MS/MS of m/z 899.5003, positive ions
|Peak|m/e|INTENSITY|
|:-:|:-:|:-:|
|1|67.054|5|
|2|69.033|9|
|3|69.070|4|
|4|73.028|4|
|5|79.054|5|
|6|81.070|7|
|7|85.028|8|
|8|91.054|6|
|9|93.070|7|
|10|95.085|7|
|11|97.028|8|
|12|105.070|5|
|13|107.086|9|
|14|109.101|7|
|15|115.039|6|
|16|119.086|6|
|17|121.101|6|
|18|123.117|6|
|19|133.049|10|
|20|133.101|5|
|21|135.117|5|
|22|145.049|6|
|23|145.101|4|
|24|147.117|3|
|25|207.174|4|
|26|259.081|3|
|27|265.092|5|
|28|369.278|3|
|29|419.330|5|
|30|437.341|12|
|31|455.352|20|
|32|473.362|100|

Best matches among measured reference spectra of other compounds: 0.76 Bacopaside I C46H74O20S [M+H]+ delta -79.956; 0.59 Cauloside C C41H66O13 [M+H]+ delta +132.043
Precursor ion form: [M+H]+
Neutral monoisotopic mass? 898.4926
Formula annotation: C46H74O17
Fragment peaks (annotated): 473.362 C30H49O4+; 455.352 C30H47O3+; 437.341 C30H45O2+
How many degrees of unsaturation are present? 10
What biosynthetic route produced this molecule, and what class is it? Terpenoids > Triterpenoids
Detected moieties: alcohol; glycoside; steroid-type tetracycle
Identify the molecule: Bacopasaponin C
Connectivity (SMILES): CC(C)=CC1COC23CC4(CO2)C(CCC2C5(C)CCC(OC6OCC(O)C(OC7OC(CO)C(O)C(O)C7O)C6OC6OC(CO)C(O)C6O)C(C)(C)C5CCC24C)C3C1(C)O
Typical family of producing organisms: Plantaginaceae
Instrument: Orbitrap ID-X, MSn scans merged into one pseudo-MS2
Energy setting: stepped or merged NCE 15/20/40/60
